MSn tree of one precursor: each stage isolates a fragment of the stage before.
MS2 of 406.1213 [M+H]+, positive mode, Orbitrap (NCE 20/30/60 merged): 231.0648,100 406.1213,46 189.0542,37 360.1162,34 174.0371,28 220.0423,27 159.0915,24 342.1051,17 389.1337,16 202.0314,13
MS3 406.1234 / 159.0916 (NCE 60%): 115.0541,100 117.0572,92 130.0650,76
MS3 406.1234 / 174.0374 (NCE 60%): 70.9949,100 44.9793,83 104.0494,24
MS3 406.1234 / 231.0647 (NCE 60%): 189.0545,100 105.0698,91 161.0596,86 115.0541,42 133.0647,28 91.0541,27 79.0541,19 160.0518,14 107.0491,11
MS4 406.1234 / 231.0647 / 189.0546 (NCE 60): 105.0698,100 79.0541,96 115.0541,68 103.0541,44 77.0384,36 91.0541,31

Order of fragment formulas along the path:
C22H20N3O3S+, minus C12H9NO3S gives C10H11N2+
C22H20N3O3S+, minus C12H12N2O3 gives C10H8NS+
Formula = C22H19N3O3S
Smiles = O=C(Cc1csc(-c2ccccc2)n1)NC(Cc1c[nH]c2ccccc12)C(=O)O
